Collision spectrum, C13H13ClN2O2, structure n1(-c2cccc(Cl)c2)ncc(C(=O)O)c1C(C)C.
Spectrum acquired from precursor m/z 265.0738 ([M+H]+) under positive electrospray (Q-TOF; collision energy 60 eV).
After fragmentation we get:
strong (>30%): 75.023 [C6H3+] 111.000 [C6H4Cl+] 117.058 125.016 [C7H6Cl+]
medium (5-30%): 74.015 [C6H2+] 89.039 90.047 114.034 115.055 116.050 123.000 138.011 142.053 [C9H6N2+] 143.073 150.012 168.069 169.075 [C11H9N2+] 205.052 [C11H10ClN2+]
